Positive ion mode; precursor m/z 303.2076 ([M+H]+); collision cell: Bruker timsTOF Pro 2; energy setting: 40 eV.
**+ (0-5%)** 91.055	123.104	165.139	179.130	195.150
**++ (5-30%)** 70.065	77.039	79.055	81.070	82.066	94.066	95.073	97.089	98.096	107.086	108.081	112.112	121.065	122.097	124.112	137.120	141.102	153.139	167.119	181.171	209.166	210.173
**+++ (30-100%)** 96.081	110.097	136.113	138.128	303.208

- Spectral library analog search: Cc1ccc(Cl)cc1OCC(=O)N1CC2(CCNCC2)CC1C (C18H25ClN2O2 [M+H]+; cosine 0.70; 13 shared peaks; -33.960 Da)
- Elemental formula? C18H26N2O2
- What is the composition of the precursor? C18H27N2O2+
- Fragment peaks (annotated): 153.139 C9H17N2+, 138.128 C9H16N+, 136.113 C9H14N+, 110.097 C7H12N+, 96.081 C6H10N+
- What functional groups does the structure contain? amide, tertiary amine, benzene ring, piperidine
- Elucidated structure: O=C(NC1CC2CCCC(C1)N2C)C(C)Oc1ccccc1
